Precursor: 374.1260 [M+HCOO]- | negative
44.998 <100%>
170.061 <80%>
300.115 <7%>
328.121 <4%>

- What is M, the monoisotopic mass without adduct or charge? 329.1277
- From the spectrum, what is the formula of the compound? C19H15N5O
- Assign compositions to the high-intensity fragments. 328.121 C19H14N5O-, 170.061 C11H8NO-
- Substructures: amide; benzene ring; pyridine
- Structure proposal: O=C(NCc1cn(-c2cccnc2)nn1)c1cccc2ccccc12
- MS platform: Orbitrap ID-X
- CE: 20% (normalized)
